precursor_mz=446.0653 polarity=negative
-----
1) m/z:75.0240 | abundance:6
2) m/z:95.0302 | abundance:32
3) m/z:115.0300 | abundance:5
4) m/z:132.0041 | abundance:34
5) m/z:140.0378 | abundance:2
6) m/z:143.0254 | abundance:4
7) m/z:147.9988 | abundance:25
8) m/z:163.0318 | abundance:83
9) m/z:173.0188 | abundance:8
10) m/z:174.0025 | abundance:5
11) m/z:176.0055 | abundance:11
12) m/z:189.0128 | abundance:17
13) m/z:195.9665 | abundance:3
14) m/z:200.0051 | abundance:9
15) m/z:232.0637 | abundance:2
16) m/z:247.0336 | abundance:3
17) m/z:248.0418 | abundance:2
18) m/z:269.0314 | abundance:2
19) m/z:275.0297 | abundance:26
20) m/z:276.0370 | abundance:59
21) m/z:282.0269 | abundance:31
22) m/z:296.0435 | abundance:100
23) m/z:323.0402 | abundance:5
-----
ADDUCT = [M-H]-
CANDIDATE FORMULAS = C20H18FN3O4S2 (+0.7 ppm), C12H14F5N7O4S (-5.0 ppm), C15H14Cl2F3N9 (+5.5 ppm), C24H14FNO7 (-6.4 ppm); 317 CHNOPSFCl formulas within 10 ppm
FORMULA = C20H18FN3O4S2
FRAGMENTS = 95.0302 C6H4F-, 75.0240 C6H3-
SMILES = O=C(Nc1nc(-c2ccc(S(=O)(=O)N3CCOCC3)cc2)cs1)c1ccccc1F
INSTRUMENT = Bruker timsTOF Pro 2
COLLISION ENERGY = 60 eV
CCS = 212.4
